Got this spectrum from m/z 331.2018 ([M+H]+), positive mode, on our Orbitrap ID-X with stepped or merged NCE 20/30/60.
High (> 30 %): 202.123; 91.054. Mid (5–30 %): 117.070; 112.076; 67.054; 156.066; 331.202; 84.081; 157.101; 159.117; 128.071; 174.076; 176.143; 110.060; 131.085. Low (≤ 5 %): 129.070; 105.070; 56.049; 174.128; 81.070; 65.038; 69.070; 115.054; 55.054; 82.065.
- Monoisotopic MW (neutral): 330.1943
- Formula: C19H26N2O3
- Substructure-indicative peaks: 91.054 = benzyl/tropylium, 84.081 = tetrahydropyridinium (piperidine type)
- Degree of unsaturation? 8
- List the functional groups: carboxylic acid; urea; benzene ring; piperidine
- What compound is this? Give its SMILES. O=C(O)C1CCN(C(=O)N2CCC(Cc3ccccc3)CC2)CC1
